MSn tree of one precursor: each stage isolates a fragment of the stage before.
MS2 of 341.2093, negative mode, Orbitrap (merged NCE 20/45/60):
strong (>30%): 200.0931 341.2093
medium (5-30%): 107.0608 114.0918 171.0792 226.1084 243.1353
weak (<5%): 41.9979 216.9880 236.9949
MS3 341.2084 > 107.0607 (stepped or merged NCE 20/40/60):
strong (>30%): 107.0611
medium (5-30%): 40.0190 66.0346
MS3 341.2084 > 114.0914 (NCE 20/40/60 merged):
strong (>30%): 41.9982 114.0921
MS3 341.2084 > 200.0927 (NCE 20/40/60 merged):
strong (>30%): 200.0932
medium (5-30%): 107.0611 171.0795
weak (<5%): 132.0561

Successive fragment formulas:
C18H25N6O- -(C12H18N4O)-> C6H7N2-
C18H25N6O- -(C8H15NO)-> C10H10N5-
adduct	[M-H]-
formula	C18H26N6O
smiles	CCC(CC)C(=O)NCCNc1ccc(Nc2cccc(C)n2)nn1
